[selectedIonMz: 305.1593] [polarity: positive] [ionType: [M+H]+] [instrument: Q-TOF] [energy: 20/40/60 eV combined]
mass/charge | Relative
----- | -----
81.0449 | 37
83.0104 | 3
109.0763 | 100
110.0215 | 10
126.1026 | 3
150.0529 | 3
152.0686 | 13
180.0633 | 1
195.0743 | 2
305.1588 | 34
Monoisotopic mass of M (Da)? 304.1511. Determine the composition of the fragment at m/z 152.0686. C6H9F3N+. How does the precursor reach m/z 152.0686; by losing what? C7H11N3O. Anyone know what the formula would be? C13H19F3N4O. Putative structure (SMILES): C1CC(C(=O)NCc2ccn(CC)n2)CN1CC(F)(F)F.
